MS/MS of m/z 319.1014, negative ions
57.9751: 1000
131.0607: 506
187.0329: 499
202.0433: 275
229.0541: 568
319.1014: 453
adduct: [M-H]-
neutral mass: 320.1096
formula: C18H16N4S
smiles: Cc1cccc(Nc2ncnc3c2sc2c(C)cc(C)nc23)c1
instrument: Orbitrap ID-X
collision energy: NCE 75
